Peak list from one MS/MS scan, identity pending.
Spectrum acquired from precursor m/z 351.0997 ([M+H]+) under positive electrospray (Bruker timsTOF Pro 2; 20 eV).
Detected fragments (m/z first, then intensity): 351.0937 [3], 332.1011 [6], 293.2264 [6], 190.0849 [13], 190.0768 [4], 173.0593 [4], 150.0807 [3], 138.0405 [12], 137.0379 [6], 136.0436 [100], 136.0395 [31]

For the [M+H]+ case the neutral comes to 351.0997 - 1.0073 = 350.0924 Da.
The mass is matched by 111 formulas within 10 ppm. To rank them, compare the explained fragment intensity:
C17H11FN6O2 -0.9 ppm, 97%
C12H12ClFN10 +1.5 ppm, 97%
C14H17F3N2O3S +3.5 ppm, 97%
Although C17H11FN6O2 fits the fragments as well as C14H17F3N2O3S does, the formula is C14H17F3N2O3S (+3.5 ppm, RDBE 6).
MS2 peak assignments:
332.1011 C14H18F2N2O3S+, loss of F
190.0849 C9H11F3N+, loss of C5H7NO3S
137.0379 C3H9N2O2S+, loss of C11H9F3O
136.0436 C4H10NO2S+, loss of C10H8F3NO
Suggested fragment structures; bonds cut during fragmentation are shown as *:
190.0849 *NC(Cc1ccccc1)C(F)(F)F
136.0436 *NC1CCS(=O)(=O)C1
It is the C14H17F3N2O3S compound drawn as O=C(NC1CCS(=O)(=O)C1)NC(Cc1ccccc1)C(F)(F)F.
